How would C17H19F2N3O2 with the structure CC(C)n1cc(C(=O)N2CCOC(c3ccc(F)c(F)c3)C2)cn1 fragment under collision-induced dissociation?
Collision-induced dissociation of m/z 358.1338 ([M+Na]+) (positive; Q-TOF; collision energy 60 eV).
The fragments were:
# Strong, >30%
65.0399; 105.0437; 123.0541; 161.0844; 174.0763
# Medium, 5-30%
329.0396
CCS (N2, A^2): 191.8
